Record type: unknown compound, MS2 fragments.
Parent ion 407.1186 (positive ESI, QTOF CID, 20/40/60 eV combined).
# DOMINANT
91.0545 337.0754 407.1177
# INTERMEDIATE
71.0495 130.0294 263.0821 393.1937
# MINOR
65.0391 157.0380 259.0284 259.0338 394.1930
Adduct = [M+H]+
Neutral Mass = 406.1100
Precursor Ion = C21H19N4O3S+
Fragments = 337.0754 C17H13N4O2S+; 130.0294 C8H4NO+; 91.0545 C7H7+; 71.0495 C4H7O+
Diagnostic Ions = 91.0545 = benzyl/tropylium
Formula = C21H18N4O3S
Rdbe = 15
Groups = thioether; benzene ring
Smiles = O=c1c2ccccc2c(-c2nnc(SC3CCOC3)o2)nn1Cc1ccccc1
